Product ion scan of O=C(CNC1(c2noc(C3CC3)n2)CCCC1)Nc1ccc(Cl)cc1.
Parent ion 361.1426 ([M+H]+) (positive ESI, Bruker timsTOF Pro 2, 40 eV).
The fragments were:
67.0546	6
69.0338	2
96.0811	100
109.0763	7
124.0760	3
128.0265	7
177.1027	5
251.0951	18
